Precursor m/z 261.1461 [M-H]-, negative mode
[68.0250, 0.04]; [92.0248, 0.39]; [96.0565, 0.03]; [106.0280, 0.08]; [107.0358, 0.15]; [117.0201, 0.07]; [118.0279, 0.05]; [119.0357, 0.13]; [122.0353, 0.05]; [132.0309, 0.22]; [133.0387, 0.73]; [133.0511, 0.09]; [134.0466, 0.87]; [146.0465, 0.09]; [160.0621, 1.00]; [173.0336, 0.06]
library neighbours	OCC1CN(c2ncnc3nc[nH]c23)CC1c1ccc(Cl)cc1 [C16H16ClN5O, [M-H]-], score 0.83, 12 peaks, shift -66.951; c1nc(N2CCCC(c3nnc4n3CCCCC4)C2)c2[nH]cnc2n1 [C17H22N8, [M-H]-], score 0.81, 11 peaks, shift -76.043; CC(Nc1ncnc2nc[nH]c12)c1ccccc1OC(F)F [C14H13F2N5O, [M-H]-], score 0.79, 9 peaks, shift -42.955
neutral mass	262.1542
formula	C12H18N6O
smiles	c1nc2ncnc(NC(C)C(=O)NC(C)(C)C)c2[nH]1
instrument	Orbitrap ID-X
collision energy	NCE 60%
